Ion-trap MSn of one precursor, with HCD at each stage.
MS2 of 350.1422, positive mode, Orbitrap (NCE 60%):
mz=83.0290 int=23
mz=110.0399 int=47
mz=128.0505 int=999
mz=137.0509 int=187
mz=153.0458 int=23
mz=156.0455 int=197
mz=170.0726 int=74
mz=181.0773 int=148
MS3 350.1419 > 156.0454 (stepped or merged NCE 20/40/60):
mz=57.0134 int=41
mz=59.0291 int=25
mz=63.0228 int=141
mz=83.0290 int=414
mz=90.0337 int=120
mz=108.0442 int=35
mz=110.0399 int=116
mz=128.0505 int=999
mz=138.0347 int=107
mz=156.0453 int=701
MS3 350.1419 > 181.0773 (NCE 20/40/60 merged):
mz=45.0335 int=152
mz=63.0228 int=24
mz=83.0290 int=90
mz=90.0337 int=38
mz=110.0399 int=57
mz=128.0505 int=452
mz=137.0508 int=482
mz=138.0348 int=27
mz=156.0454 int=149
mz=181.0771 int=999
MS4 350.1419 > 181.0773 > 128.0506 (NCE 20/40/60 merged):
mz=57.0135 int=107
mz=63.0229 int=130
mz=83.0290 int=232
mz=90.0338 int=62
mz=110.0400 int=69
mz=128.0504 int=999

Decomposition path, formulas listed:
C16H18F2N5O2+ -(C7H8FN3O)-> C9H10FN2O+ -(C3H3N)-> C6H7FNO+
1. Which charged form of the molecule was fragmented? [M+H]+
2. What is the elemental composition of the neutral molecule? C16H17F2N5O2
3. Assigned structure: Cc1nc(N2CCN(C(=O)c3cc(C)c(F)cn3)CC2)[nH]c(=O)c1F
